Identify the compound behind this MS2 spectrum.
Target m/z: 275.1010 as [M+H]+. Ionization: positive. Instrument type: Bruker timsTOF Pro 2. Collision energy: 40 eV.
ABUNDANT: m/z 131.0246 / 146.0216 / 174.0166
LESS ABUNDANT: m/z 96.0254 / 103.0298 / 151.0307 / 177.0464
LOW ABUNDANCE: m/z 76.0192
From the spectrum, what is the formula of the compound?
C12H13F3N2O2
Inferred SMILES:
CC1COCCN1C(=O)c1cccnc1C(F)(F)F
Q: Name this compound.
3-methyl-4-[2-(trifluoromethyl)pyridine-3-carbonyl]morpholine
